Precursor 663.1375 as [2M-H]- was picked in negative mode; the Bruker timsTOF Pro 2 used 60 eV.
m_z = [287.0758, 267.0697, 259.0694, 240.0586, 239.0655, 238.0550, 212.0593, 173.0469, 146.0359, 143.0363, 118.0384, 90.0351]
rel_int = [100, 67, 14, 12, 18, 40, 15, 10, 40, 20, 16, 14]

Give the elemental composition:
C15H10F2N4O3
What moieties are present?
carboxylic acid; amide; benzene ring; aryl fluoride
Write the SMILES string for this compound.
C(=O)(NC(C(=O)O)c1cc(F)ccc1F)c1ccc2[nH]nnc2c1
